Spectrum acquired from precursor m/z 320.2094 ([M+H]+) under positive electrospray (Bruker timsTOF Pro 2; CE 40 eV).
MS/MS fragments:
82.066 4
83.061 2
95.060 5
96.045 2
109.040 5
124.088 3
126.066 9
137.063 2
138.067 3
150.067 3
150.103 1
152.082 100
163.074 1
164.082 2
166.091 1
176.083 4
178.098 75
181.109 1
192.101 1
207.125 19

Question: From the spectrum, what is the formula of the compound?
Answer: C16H25N5O2
Question: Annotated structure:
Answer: COc1ccnc(N2CCN(CC(=O)NCC3CCC3)CC2)n1
